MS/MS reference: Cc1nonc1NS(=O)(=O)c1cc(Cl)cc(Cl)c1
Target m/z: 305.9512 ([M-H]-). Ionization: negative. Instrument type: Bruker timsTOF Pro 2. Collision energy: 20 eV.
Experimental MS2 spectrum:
over 30% | 208.924 [C6H3Cl2O2S-]
5 to 30% | 264.925; 144.962 [C6H3Cl2-]; 305.951 [C9H6Cl2N3O3S-]
up to 5% | 248.929
Collision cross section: 169.2
